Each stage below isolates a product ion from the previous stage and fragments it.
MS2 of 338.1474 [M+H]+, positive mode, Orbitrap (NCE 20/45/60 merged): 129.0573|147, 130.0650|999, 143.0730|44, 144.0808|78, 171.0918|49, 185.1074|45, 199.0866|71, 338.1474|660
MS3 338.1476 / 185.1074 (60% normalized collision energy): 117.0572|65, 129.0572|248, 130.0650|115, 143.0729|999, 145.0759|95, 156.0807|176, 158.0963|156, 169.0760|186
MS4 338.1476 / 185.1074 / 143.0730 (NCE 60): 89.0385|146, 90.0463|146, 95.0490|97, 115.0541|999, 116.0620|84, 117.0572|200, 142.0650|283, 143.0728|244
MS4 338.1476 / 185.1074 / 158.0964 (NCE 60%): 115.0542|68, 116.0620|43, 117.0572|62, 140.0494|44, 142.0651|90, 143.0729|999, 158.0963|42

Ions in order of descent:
C17H19F3N3O+, minus C5H6F3NO gives C12H13N2+, minus C2H4N gives C10H9N+
C17H19F3N3O+, minus C5H6F3NO gives C12H13N2+, minus CHN gives C11H12N+
Formula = C17H18F3N3O
Smiles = O=C(c1ccnc2ccccc12)N1CCN(CC(F)(F)F)C(C)C1
